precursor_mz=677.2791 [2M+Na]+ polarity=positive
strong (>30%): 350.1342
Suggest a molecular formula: C17H20F3NO2. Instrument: Bruker timsTOF Pro 2. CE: 40 eV. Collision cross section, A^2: 252.4.
